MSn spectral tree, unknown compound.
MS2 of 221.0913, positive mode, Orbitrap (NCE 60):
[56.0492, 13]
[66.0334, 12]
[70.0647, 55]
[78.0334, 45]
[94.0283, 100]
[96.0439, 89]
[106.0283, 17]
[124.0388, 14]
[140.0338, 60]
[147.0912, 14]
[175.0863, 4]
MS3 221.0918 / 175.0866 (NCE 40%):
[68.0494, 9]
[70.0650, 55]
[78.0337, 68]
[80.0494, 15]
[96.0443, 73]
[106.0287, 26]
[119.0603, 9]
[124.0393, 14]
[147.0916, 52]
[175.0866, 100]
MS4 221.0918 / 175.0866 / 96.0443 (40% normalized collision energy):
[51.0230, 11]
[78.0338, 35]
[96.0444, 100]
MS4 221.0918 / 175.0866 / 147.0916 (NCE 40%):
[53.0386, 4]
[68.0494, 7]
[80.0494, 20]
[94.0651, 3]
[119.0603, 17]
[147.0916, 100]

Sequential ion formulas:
C11H13N2O3+, minus CH2O2 gives C10H11N2O+, minus C5H5N gives C5H6NO+
C11H13N2O3+, minus CH2O2 gives C10H11N2O+, minus CO gives C9H11N2+
{"adduct": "[M+H]+", "formula": "C11H12N2O3", "smiles": "O=C(O)c1cccc(C(=O)N2CCCC2)n1", "name": "6-(pyrrolidine-1-carbonyl)pyridine-2-carboxylic acid"}
